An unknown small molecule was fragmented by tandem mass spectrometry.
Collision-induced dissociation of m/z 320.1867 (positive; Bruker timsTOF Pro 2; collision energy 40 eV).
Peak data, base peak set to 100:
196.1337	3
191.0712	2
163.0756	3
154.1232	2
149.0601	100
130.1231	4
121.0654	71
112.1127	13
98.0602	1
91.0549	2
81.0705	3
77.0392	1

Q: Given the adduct [M+H]+, what is the neutral mass? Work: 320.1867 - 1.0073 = 319.1794 Da.
We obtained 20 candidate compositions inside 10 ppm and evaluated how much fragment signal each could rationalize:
C11H25N7O2S +1.2 ppm, 50%
C18H25NO4 +3.3 ppm, 100%
C12H26N5O3P +6.6 ppm, 49%
Most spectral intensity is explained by C18H25NO4; it sits at +3.3 ppm with RDBE 7.
Peak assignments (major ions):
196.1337 C11H18NO2+, loss of C7H8O2
149.0601 C9H9O2+, loss of C9H17NO2
130.1231 C7H16NO+, loss of C11H10O3
121.0654 C8H9O+, loss of C10H17NO3
112.1127 C7H14N+, loss of C11H12O4
Each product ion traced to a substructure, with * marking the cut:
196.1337 *CC(*)CC(=O)N(C)CC1CCCC1O
149.0601 *C1COc2cc(OC)ccc21
130.1231 *N(C)CC1CCCC1O
121.0654 *c1ccc2c(c1)OCC2*
Output: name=N-[(2-hydroxycyclopentyl)methyl]-2-(6-methoxy-2,3-dihydro-1-benzofuran-3-yl)-N-methylacetamide; formula=C18H25NO4; smiles=COc1ccc2c(c1)OCC2CC(=O)N(C)CC1CCCC1O
